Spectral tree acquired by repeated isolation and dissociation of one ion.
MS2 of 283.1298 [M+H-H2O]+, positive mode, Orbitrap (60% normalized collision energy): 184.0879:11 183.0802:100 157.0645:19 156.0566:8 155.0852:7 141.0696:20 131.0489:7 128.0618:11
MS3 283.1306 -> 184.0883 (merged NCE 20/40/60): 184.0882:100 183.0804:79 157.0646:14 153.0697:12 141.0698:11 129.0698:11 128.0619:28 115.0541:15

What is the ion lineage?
C14H15N6O+ -(CH3N6)-> C13H12O+
Proposed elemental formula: C14H16N6O2. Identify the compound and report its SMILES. CC(O)c1ccc(-c2ccc(CNn3nnnc3N)o2)cc1.
